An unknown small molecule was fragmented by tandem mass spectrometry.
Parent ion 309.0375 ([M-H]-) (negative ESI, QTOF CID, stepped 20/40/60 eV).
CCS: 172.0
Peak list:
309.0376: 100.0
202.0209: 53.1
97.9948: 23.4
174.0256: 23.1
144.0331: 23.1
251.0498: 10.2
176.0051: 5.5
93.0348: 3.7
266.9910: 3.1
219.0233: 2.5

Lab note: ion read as [M-H]-, so M = 309.0375 + 1.0073 = 310.0448 Da.
Only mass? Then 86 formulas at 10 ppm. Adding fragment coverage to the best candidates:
C11H8F2N6OS -0.2 ppm, 100%
C13H14N2O3S2 +0.6 ppm, 100%
C12H16ClFO4S +1.9 ppm, 100%
C11H16FO5PS +2.5 ppm, 100%
Parsimony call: C13H14N2O3S2 (+0.6 ppm, RDBE 8) beats C11H8F2N6OS, which covers the fragments equally but needs more heteroatom kinds.
Fragments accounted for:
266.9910 C10H7N2O3S2-, loss of propene (C3H6)
202.0209 C10H6N2OS-, loss of C3H7O2S
97.9948 C3H2N2S-, loss of C10H11O3S
Pieces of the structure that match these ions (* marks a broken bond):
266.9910 *S(=O)(=O)c1ccc(C(=O)Nc2nccs2)cc1
202.0209 *c1ccc(C(=O)Nc2nccs2)cc1
97.9948 *Nc1nccs1
In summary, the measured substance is CC(C)S(=O)(=O)c1ccc(C(=O)Nc2nccs2)cc1, of composition C13H14N2O3S2.
